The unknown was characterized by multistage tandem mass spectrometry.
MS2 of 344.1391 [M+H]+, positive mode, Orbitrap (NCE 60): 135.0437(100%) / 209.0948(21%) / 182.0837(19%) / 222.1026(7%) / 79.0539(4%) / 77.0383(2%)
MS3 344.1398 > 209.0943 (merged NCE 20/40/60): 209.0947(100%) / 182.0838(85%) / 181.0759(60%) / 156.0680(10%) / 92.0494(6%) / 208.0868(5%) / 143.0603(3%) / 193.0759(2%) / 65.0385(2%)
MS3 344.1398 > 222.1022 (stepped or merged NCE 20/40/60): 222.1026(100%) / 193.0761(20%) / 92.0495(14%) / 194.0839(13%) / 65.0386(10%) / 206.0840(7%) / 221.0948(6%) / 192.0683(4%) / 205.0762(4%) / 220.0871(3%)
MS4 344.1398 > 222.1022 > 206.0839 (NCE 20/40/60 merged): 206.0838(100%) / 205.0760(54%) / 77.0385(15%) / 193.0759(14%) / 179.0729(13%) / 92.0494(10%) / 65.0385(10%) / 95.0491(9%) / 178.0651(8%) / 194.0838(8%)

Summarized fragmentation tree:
C21H18N3O2+ -(C8H7O2)-> C13H11N3+
C21H18N3O2+ -(C7H6O2)-> C14H12N3+ -(H2N)-> C14H10N2+
Formula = C21H17N3O2
Name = 3-(1H-benzimidazol-2-yl)-N-(1,3-benzodioxol-5-ylmethyl)aniline
Smiles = c1cc(NCc2ccc3c(c2)OCO3)cc(-c2nc3ccccc3[nH]2)c1
